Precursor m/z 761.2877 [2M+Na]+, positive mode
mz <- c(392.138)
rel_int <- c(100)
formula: C20H20FN3O3
precursor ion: C40H40F2N6NaO6+
instrument: Bruker timsTOF Pro 2
collision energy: 60 eV
ccs: 253.2
